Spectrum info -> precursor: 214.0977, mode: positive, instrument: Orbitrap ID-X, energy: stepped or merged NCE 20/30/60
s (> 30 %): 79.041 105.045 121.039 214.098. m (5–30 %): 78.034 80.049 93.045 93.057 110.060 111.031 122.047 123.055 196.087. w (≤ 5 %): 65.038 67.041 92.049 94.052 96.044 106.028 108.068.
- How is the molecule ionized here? [M+H]+
- Possible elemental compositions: C12H11N3O (+1.0 ppm), C9H12FN3O2 (-4.4 ppm)
- What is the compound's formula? C12H11N3O
- Main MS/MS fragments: 196.087 C12H10N3+; 123.055 C6H7N2O+; 121.039 C6H5N2O+; 105.045 C6H5N2+; 93.057 C6H7N+; 93.045 C5H5N2+; 80.049 C5H6N+; 79.041 C5H5N+
- Compound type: Pyridines and derivatives / Pyridinecarboxylic acids and derivatives
- Proposed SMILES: O=C(NNc1ccccc1)c1ccncc1
